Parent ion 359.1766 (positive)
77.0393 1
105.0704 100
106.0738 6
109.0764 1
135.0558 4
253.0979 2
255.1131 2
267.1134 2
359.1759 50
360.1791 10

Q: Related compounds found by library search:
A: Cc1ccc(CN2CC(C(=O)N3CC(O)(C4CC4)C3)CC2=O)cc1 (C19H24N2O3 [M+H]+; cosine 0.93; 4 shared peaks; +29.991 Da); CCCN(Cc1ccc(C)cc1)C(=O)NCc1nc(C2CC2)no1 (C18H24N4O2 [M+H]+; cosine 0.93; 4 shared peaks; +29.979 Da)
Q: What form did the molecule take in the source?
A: [M+H]+
Q: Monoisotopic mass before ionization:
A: 358.1681
Q: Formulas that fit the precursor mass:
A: C13H23FN8OS (-1.8 ppm), C23H22N2O2 (+3.3 ppm), C20H26ClF3 (+5.1 ppm); 64 CHNOPSFCl formulas within 10 ppm
Q: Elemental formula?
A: C23H22N2O2
Q: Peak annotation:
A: 135.0558 C7H7N2O+; 105.0704 C8H9+
Q: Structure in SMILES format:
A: Cc1ccccc1CN(Cc1ccccn1)C(=O)C1Cc2ccccc2O1
Q: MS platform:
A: Bruker timsTOF Pro 2
Q: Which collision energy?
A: 20 eV
Q: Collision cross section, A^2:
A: 183.6
